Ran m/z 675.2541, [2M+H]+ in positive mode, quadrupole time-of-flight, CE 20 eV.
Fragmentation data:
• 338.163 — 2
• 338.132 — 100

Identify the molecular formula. C16H17F2N3O3.
